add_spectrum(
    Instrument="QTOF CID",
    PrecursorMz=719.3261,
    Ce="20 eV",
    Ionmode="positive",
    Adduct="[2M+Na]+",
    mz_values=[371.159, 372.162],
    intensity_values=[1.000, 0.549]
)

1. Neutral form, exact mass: 348.1699
2. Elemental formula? C19H20N6O
